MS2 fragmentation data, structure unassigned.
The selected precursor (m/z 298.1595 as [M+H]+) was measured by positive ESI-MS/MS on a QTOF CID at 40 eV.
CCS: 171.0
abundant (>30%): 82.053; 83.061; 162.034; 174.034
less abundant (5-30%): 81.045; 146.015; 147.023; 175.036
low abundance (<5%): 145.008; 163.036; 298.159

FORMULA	C14H23N3O2S
GROUPS	sulfonamide; imidazole
SMILES	CC(C)C1N(S(=O)(=O)c2cn(C)cn2)CC12CCCC2
